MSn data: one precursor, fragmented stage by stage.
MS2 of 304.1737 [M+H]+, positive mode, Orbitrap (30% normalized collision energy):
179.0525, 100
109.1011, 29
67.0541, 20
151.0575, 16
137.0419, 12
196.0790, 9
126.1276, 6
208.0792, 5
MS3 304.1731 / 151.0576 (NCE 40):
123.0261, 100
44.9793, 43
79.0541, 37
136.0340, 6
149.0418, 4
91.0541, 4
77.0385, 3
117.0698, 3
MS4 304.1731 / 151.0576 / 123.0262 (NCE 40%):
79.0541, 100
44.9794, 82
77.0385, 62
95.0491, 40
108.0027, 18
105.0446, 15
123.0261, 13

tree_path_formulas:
C18H26NOS+, minus C9H15NO gives C9H11S+, minus C2H4 gives C7H7S+
formula	C18H25NOS
smiles	Cc1ccc(SCCC(=O)NCCC2=CCCCC2)cc1
